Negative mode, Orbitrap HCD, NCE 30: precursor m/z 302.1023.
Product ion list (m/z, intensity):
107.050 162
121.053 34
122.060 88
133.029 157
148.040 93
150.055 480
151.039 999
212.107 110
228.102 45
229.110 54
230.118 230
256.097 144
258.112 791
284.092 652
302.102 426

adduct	[M-H]-
neutral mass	303.1107
precursor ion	C16H16NO5-
fragments	284.092 C16H14NO4-, 258.112 C15H16NO3-, 151.039 C8H7O3-
formula	C16H17NO5
rdbe	9
smiles	Cc1cc2c(cc1NC(=O)C1CC=CCC1C(=O)O)OCO2
